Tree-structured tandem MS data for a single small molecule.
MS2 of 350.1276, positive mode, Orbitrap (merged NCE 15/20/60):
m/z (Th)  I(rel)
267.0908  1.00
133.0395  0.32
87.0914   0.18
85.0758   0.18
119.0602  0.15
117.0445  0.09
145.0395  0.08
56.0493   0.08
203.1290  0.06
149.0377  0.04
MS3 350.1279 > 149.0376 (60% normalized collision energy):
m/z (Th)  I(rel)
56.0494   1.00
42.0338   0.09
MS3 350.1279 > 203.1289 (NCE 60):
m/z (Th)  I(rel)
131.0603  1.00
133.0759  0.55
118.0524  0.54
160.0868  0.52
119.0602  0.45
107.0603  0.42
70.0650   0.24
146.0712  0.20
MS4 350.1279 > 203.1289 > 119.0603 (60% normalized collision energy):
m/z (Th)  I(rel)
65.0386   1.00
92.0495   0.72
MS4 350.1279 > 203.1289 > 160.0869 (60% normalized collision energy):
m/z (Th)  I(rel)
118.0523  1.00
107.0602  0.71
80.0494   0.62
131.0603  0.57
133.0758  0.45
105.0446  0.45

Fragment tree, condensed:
C15H20N5O3S+ -(C11H11N3O)-> C4H9N2O2S+
So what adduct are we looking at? [M+H]+. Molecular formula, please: C15H19N5O3S. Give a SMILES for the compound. c1cnc2[nH]cc(S(=O)(=O)N3CCN(C(=O)NCC=C)CC3)c2c1.
